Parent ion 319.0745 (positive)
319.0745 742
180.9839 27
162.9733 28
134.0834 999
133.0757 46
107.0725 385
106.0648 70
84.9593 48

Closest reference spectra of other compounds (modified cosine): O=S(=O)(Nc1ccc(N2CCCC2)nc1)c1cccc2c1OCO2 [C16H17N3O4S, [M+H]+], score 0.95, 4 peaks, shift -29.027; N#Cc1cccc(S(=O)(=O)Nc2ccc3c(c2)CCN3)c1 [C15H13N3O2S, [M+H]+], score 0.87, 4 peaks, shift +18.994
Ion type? [M+H]+
State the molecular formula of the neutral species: C15H14N2O4S
Determine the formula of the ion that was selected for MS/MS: C15H15N2O4S+
Assign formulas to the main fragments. 134.0834 C8H10N2+; 107.0725 C7H9N+; 106.0648 C7H8N+
Structure, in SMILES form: O=S(=O)(Nc1cnc2c(c1)CCC2)c1cccc2c1OCO2
Instrument: Orbitrap ID-X
Which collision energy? merged NCE 20/45/60
